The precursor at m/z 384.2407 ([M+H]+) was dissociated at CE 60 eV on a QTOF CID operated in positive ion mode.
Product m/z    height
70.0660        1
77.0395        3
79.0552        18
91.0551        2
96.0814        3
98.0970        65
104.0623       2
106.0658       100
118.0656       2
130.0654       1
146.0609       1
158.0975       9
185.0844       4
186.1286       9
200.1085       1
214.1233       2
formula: C21H29N5O2
groups: amide, benzene ring, piperidine
smiles: CC(C)CC(=O)NC(C(=O)N1CCC(Cn2ccnn2)CC1)c1ccccc1
name: 3-methyl-N-(2-oxo-1-phenyl-2-{4-[(1H-1,2,3-triazol-1-yl)methyl]piperidin-1-yl}ethyl)butanamide
